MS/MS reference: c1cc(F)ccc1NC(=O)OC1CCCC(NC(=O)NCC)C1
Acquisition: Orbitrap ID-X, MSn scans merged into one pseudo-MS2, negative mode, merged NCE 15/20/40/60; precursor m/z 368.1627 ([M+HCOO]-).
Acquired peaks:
mz,intensity,formula
41.998,13,CNO-
44.998,2,CHO2-
57.034,16,C3H5O-
87.056,5,C3H7N2O-
95.050,12,C6H7O-
112.077,18,C6H10NO-
114.092,100,C6H12NO-
185.129,47,C9H17N2O2-
322.156,12,C16H21FN3O3-
